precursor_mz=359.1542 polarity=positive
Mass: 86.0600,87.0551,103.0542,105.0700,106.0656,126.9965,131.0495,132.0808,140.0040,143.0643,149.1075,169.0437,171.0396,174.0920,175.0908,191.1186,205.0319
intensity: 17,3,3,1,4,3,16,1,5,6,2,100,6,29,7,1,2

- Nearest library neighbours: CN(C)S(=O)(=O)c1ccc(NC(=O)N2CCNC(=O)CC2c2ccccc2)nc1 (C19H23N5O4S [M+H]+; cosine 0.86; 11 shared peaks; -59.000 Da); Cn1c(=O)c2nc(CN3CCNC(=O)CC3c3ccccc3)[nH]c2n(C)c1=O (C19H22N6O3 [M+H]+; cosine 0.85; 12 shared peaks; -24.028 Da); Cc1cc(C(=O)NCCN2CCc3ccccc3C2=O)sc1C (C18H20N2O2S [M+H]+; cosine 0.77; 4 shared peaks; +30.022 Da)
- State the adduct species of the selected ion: [M+H]+
- Molecular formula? C18H22N4O2S
- Which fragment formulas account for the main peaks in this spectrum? 174.0920 C11H12NO+, 169.0437 C7H9N2OS+, 143.0643 C6H11N2S+, 131.0495 C9H7O+, 86.0600 C4H8NO+
- double_bond_equivalents: 10
- Can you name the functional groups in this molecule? lactam, urea, benzene ring, thiazole
- Inferred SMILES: CCCc1cnc(NC(=O)N2CCNC(=O)CC2c2ccccc2)s1
- Instrument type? Bruker timsTOF Pro 2
- Collision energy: 40 eV
- CCS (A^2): 183.6
